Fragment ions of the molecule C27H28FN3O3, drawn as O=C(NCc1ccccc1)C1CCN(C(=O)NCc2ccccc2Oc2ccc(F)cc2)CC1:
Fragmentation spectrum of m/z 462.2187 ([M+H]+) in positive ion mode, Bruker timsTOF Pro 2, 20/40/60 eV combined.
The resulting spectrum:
# TALL [over 30%]
112.0761 [C6H10NO+] 153.0705 201.0717 [C13H10FO+]
# MEDIUM [5 to 30%]
84.0809 [C5H10N+] 91.0544 [C7H7+] 152.0625 173.0767 [C12H10F+] 181.0655 183.0612 [C13H8F+] 219.1498 462.2192 [C27H29FN3O3+]
# SHORT [up to 5%]
245.1289 [C14H17N2O2+]
Collision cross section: 210.9
